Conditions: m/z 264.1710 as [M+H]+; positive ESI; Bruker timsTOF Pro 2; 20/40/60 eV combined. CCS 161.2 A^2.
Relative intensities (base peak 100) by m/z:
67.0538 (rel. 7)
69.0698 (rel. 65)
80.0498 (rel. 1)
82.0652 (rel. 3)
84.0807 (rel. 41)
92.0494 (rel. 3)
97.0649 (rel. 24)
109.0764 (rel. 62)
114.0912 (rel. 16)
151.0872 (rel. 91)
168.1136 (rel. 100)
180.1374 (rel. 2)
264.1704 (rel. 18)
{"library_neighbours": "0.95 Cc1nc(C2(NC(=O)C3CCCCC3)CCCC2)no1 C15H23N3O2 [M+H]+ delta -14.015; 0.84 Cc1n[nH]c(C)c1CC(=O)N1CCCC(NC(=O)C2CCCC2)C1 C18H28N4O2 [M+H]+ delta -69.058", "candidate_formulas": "C14H21N3O2 (+1.3 ppm), C12H26NO3P (-5.0 ppm), C13H26ClNO2 (-5.6 ppm), C7H18FN9O (+7.2 ppm); 7 CHNOPSFCl formulas within 10 ppm", "formula": "C14H21N3O2", "fragments": "168.1136 C8H14N3O+, 151.0872 C8H11N2O+, 69.0698 C5H9+", "groups": "amide", "smiles": "Cc1nc(C2(NC(=O)C3CCCC3)CCCC2)no1"}
